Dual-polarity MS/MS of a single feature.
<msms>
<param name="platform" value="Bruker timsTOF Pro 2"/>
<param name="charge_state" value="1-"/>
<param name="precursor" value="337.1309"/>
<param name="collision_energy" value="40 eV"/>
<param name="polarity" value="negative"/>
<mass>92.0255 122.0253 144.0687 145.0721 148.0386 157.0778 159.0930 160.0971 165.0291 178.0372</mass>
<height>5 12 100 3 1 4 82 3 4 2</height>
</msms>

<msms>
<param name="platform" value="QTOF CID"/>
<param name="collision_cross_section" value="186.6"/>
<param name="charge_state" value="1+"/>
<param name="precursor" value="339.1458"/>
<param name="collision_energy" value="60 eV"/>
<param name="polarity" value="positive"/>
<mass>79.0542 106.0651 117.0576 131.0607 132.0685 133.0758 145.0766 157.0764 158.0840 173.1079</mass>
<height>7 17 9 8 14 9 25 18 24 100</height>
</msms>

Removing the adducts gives 338.1382 from 337.1309 as [M-H]-; 338.1385 from 339.1458 as [M+H]+.
FORMULA: C18H18N4O3
FRAGMENTS: from the [M-H]- precursor, 165.0291 C7H5N2O3-, 159.0930 C10H11N2-, 157.0778 C10H9N2-, 122.0253 C6H4NO2-
SMILES: Cc1ccc2c(c1)nc(CCNC(=O)c1ccc([N+](=O)[O-])cc1)n2C
NAME: N-[2-(1,5-dimethyl-1H-1,3-benzodiazol-2-yl)ethyl]-4-nitrobenzamide
